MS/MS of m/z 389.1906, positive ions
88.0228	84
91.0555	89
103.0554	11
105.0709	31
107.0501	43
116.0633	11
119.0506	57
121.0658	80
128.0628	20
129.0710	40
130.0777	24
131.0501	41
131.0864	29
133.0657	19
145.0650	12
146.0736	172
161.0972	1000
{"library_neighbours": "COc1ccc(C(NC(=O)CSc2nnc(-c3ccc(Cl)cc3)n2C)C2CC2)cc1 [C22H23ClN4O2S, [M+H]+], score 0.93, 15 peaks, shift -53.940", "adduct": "[M+H]+", "formula": "C21H28N2O3S", "fragments": "161.0972 C11H13O+; 146.0736 C10H10O+; 131.0501 C9H7O+; 121.0658 C8H9O+; 119.0506 C8H7O+; 107.0501 C7H7O+; 91.0555 C7H7+; 88.0228 C3H6NS+", "diagnostic_ions": "91.0555 = benzyl/tropylium", "groups": "amide; methoxy; thioether; benzene ring", "smiles": "COc1ccc2c(c1)CCCC2CC(=O)N1CSCC1C(=O)NCC1CC1", "name": "N-(cyclopropylmethyl)-3-[2-(6-methoxy-1,2,3,4-tetrahydronaphthalen-1-yl)acetyl]-1,3-thiazolidine-4-carboxamide", "instrument": "Bruker timsTOF Pro 2", "collision_energy": "60 eV"}
